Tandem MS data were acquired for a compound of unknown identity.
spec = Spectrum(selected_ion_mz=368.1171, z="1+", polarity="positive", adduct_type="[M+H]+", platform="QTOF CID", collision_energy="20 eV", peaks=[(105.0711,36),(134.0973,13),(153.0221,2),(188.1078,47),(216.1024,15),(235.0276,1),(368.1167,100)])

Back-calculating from [M+H]+, 368.1171 - 1.0073 yields a neutral mass of 367.1098 Da.
Entry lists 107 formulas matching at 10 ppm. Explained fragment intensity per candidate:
C13H18ClN9S +1.0 ppm, 100%
C18H17N5O2S -1.3 ppm, 100%
C16H11F2N9 -2.0 ppm, 100%
C18H14F5N3 -2.6 ppm, 100%
C20H18ClN3O2 +2.9 ppm, 100%
Coverage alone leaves C20H18ClN3O2 and C16H11F2N9 tied. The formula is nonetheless C20H18ClN3O2 (+2.9 ppm, RDBE 13).
Diagnostic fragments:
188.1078 C12H14NO+, loss of C8H5ClN2O
134.0973 C9H12N+, loss of C11H7ClN2O2
105.0711 C8H9+, loss of C12H10ClN3O2
Explained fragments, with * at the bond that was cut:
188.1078 *C1CC(=O)N(CCc2ccccc2)C1
134.0973 *CN(*)CCc1ccccc1
105.0711 *CCc1ccccc1
The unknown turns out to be 4-[3-(2-chlorophenyl)-1,2,4-oxadiazol-5-yl]-1-(2-phenylethyl)pyrrolidin-2-one; its formula is C20H18ClN3O2 and its SMILES is O=C1CC(c2nc(-c3ccccc3Cl)no2)CN1CCc1ccccc1.
